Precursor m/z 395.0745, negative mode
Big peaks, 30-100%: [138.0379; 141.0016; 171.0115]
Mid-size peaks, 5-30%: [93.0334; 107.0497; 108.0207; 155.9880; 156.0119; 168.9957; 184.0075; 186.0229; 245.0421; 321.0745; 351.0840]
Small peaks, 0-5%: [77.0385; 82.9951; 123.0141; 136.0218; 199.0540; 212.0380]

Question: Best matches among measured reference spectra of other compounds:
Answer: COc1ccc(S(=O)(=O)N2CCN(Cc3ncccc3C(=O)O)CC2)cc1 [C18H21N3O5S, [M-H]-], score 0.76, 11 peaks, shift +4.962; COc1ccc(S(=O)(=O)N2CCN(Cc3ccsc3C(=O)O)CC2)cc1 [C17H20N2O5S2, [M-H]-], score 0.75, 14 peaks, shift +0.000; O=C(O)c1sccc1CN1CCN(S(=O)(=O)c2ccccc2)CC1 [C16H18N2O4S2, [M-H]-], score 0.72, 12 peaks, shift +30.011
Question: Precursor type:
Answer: [M-H]-
Question: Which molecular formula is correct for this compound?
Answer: C17H20N2O5S2
Question: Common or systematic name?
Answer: 4-{[4-(4-methoxybenzenesulfonyl)piperazin-1-yl]methyl}thiophene-2-carboxylic acid
Question: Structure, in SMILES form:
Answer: COc1ccc(S(=O)(=O)N2CCN(Cc3csc(C(=O)O)c3)CC2)cc1
Question: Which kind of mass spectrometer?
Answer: Bruker timsTOF Pro 2
Question: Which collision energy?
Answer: 40 eV
Question: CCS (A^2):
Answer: 193.1
